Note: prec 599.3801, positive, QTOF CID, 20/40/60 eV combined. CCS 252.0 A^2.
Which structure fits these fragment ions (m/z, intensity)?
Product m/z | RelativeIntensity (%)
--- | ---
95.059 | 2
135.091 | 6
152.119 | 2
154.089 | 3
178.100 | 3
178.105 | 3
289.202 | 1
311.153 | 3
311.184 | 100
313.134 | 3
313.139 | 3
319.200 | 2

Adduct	[2M+Na]+
Neutral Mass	288.1950
Formula	C16H24N4O
Name	N-({[1,1'-bi(cyclopropane)]-1-yl}methyl)-3-(1-methyl-1H-pyrazol-4-yl)pyrrolidine-1-carboxamide
Smiles	Cn1cc(C2CCN(C(=O)NCC3(C4CC4)CC3)C2)cn1
